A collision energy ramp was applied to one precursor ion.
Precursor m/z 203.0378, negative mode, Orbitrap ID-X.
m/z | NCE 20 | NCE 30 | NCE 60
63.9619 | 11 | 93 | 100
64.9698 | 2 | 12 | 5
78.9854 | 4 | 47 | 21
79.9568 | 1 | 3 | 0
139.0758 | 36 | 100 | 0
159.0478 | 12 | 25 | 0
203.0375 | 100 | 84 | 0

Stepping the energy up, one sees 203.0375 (C8H11O4S-) lose its lead to 63.9619 (O2S-).
Adduct: [M-H]-
Fragments: 159.0478 C7H11O2S-, 139.0758 C8H11O2-, 78.9854 CH3O2S-, 64.9698 HO2S-, 63.9619 O2S-
Formula: C8H12O4S
Smiles: O=C(O)C12CCC(C1)S(=O)(=O)CC2
